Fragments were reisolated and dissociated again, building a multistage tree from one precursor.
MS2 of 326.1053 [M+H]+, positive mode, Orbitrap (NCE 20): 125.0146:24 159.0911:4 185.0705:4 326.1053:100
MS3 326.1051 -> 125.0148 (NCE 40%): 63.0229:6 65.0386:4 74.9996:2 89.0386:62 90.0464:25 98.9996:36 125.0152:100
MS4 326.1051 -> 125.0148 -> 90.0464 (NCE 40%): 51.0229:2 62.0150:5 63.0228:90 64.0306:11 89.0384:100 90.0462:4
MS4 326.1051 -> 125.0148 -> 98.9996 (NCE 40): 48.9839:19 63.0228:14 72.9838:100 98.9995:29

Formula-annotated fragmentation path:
C18H17ClN3O+ -(C11H11N3O)-> C7H6Cl+ -(Cl)-> C7H6+
C18H17ClN3O+ -(C11H11N3O)-> C7H6Cl+ -(C2H2)-> C5H4Cl+
formula: C18H16ClN3O
smiles: Cc1cc(C(=O)NCc2ccc(Cl)cc2)n(-c2ccccc2)n1
name: N-[(4-CHLOROPHENYL)METHYL]-3-METHYL-1-PHENYL-1H-PYRAZOLE-5-CARBOXAMIDE
